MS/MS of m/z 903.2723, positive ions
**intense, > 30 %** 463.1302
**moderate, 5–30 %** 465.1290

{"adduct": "[2M+Na]+", "formula": "C23H24N2O5S", "instrument": "Bruker timsTOF Pro 2", "collision_energy": "40 eV", "ccs": "278.2"}
